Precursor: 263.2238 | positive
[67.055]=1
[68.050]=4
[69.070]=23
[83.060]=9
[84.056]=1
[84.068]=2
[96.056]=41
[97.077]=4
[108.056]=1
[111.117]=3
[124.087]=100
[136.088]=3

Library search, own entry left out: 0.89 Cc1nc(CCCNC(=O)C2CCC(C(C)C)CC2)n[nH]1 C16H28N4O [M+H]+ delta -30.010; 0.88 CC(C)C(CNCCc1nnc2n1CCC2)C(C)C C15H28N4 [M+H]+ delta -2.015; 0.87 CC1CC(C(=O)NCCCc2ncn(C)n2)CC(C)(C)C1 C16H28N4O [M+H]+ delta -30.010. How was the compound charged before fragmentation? [M+H]+. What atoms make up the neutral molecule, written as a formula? C15H26N4. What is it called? 2,4,4-trimethyl-N-(2-{5H,6H,7H-pyrrolo[2,1-c][1,2,4]triazol-3-yl}ethyl)cyclopentan-1-amine. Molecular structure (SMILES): CC1CC(C)(C)CC1NCCc1nnc2n1CCC2. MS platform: Bruker timsTOF Pro 2. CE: 60 eV. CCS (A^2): 169.2.
